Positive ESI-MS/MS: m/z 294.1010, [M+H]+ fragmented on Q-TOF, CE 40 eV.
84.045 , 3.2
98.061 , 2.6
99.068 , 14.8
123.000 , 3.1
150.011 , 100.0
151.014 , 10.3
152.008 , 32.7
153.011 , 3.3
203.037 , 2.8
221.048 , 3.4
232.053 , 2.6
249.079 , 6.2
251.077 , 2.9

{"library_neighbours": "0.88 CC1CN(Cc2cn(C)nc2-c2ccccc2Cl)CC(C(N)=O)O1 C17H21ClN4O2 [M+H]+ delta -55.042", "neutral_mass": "293.0931", "candidate_formulas": "C14H16ClN3O2 (+2.1 ppm), C11H20Cl2F3N (+4.2 ppm), C7H18F3N5S2 (-6.3 ppm), C7H13ClFN9O (+7.4 ppm), C9H13F6N3O (-8.7 ppm); 39 CHNOPSFCl formulas within 10 ppm", "formula": "C14H16ClN3O2", "neutral_losses": "CH3NO (formamide (or NH3 + CO)) to 249.079", "smiles": "CC1OCCN(Cc2ccc(Cl)cc2C#N)C1C(N)=O"}
